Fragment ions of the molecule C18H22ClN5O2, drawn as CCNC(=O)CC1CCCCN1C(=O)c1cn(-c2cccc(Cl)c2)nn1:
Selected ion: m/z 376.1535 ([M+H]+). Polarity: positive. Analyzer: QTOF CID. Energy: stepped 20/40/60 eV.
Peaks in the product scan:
84.0813 18 C5H10N+
111.0002 5 C6H4Cl+
122.9999 10
138.0112 14
150.0111 41
178.0062 21
180.0215 13
182.1054 9
205.0174 6
205.0538 6
206.0128 10 C9H5ClN3O+
211.1451 28
225.1026 6
226.1102 7
233.0481 6
233.0848 23
261.0795 27
289.0859 100 C14H14ClN4O+
331.0963 92 C16H16ClN4O2+
376.1544 10 C18H23ClN5O2+
Ion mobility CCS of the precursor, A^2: 194.4
